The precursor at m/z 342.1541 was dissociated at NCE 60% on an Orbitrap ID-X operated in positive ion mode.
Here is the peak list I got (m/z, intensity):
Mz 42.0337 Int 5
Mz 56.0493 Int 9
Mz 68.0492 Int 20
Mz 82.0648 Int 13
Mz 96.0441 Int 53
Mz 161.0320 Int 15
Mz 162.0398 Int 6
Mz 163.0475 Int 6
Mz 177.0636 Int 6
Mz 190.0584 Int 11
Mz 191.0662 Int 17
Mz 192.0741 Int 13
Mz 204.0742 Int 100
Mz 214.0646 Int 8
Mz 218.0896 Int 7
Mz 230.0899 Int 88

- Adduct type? [M+H]+
- Anyone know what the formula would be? C15H18F3N5O
- Enter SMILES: Cc1cc(CN2CCN(c3cc(C(F)(F)F)nc(C)n3)CC2)on1
